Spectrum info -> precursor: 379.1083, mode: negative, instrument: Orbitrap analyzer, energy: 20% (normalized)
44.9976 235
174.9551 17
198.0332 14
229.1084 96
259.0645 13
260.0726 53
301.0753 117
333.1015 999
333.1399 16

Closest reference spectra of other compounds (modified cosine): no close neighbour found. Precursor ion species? [M+HCOO]-. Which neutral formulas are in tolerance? C15H18N4O3S (+0.4 ppm), C8H24ClN6O2PS (-2.0 ppm), C15H16ClFN6 (-2.4 ppm), C9H24Cl2N6OS (-2.5 ppm); 40 CHNOPSFCl formulas within 5 ppm. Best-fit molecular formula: C15H18N4O3S. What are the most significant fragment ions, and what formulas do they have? 333.1015 C15H17N4O3S-, 301.0753 C14H13N4O2S-, 44.9976 CHO2-. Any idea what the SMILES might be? COC(=O)CSc1nnc(CNC(=O)c2cccc(C)c2)n1C.
